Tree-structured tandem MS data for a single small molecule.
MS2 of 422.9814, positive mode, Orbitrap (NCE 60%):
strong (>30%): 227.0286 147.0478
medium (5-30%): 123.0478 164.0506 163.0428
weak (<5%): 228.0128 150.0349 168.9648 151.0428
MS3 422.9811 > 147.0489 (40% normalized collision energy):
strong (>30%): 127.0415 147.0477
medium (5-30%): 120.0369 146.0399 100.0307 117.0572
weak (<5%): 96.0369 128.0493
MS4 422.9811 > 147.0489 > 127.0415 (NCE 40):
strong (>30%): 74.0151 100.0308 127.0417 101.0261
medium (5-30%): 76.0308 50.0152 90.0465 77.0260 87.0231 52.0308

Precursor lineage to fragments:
C17H13BrFN2O3S+ -(C8H7BrNO3S)-> C9H6FN+ -(FH)-> C9H5N+
1. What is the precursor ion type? [M+H]+
2. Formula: C17H12BrFN2O3S
3. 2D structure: O=C(Cc1ccc(Br)cc1)NS(=O)(=O)c1ccc(F)c2ncccc12
